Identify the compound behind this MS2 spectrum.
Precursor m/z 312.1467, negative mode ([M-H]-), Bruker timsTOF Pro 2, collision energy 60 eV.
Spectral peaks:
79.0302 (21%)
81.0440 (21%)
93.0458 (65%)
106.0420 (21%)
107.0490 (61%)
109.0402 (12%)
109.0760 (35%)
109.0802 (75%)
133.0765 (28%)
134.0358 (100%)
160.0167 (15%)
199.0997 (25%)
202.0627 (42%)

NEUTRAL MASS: 313.1539
PRECURSOR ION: C16H18N5O2-
FRAGMENTS: 202.0627 C10H8N3O2-; 199.0997 C11H11N4-; 134.0358 C6H4N3O-; 133.0765 C8H9N2-; 109.0760 C6H9N2-; 106.0420 C5H4N3-; 93.0458 C5H5N2-; 79.0302 C4H3N2-
FORMULA: C16H19N5O2
RDBE: 10
GROUPS: amide, pyridine, pyrazole
SMILES: CC(C)c1cc(C(=O)Nc2ccc(NC(=O)C3CC3)nc2)n[nH]1
